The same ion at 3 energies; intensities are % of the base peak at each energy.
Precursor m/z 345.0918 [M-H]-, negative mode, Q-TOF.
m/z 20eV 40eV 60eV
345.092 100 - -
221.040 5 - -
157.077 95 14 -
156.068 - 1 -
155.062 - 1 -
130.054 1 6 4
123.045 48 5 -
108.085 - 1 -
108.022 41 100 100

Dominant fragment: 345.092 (C17H17N2O4S-) at low energy, 108.022 (C6H4O2-) at high energy.
Empirical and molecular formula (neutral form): C17H18N2O4S. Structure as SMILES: COc1ccc(OCCS(=O)(=O)Nc2ccc(CC#N)cc2)cc1. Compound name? N-[4-(cyanomethyl)phenyl]-2-(4-methoxyphenoxy)ethane-1-sulfonamide.
